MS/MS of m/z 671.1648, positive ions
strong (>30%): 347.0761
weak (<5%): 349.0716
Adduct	[2M+Na]+
Neutral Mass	324.0868
Formula	C11H15F3N4O2S
Instrument	Bruker timsTOF Pro 2
Collision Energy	20 eV
Ccs	235.6
